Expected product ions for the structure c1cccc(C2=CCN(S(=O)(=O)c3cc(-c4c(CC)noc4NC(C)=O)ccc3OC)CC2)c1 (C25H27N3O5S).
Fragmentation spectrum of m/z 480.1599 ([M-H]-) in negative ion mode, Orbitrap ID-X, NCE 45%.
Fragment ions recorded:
m/z          RA           assignment
======================================
155.989      0.24
174.093      0.20         C11H12NO-
183.984      0.32
202.075      0.23
217.099      1.00         C12H13N2O2-
223.031      0.31
253.006      0.33
259.109      0.21         C14H15N2O3-
